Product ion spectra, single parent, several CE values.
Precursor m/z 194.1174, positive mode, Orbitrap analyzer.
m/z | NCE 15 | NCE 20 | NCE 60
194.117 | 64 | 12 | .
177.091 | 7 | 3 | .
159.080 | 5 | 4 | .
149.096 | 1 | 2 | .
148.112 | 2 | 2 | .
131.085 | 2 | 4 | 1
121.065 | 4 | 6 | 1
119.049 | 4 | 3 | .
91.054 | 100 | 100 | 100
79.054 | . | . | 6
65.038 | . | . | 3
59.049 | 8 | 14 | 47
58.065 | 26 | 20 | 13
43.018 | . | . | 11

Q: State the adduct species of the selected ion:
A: [M+H]+
Q: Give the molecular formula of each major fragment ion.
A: 91.054 C7H7+, 59.049 C3H7O+, 58.065 C3H8N+, 43.018 C2H3O+
Q: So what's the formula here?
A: C11H15NO2
Q: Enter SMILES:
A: CC(C)(C(=O)O)C(N)c1ccccc1
Q: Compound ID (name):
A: 3-amino-2,2-dimethyl-3-phenylpropanoic acid
